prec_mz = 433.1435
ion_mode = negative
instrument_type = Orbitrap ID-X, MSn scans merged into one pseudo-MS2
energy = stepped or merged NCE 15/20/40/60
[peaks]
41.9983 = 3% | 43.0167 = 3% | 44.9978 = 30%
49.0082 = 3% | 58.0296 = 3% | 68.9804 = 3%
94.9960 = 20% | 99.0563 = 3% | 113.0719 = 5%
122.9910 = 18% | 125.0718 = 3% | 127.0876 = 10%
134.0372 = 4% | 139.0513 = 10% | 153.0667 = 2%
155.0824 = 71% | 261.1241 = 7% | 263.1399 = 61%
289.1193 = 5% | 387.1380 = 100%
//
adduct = [M+HCOO]-
neutral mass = 388.1457
candidate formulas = C20H24N2O4S (-1.0 ppm), C21H25FN2S2 (+2.5 ppm), C13H30ClN4O3PS (-3.0 ppm); 62 CHNOPSFCl formulas within 5 ppm
formula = C20H24N2O4S
fragments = 387.1380 C20H23N2O4S-; 263.1399 C14H19N2O3-; 261.1241 C14H17N2O3-; 155.0824 C7H11N2O2-; 139.0513 C6H7N2O2-; 127.0876 C6H11N2O-; 122.9910 C6H3OS-; 94.9960 C5H3S-
smiles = C(C(=O)N1CCCC1C(=O)NCC(O)c1ccc(OC)cc1)c1cccs1
